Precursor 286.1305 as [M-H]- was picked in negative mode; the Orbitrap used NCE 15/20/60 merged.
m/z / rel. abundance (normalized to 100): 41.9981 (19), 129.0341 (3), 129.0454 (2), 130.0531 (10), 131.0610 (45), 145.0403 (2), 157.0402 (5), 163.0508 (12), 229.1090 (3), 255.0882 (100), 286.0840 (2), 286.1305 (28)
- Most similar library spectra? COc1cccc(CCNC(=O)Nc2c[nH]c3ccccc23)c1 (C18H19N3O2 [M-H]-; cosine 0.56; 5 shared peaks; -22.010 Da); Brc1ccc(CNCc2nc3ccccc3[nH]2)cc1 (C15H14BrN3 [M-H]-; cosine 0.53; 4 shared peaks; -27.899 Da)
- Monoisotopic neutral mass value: 287.1382
- Proposed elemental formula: C14H17N5O2
- Which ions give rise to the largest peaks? 255.0882 C13H11N4O2-, 157.0402 C9H5N2O-, 131.0610 C8H7N2-, 130.0531 C8H6N2-, 41.9981 CNO-
- Substructures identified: amide; urea; benzene ring; pyrazole
- What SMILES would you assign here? CNC(=O)NC1CN(C(=O)Cc2ccc3cn[nH]c3c2)C1
